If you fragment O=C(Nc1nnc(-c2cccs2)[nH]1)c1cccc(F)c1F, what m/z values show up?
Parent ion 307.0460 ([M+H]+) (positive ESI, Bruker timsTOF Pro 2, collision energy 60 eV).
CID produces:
TALL (above 30% of base peak): 113.0202, 141.0152
MEDIUM (5-30%): 141.0268
SHORT (below 5%): 93.0139
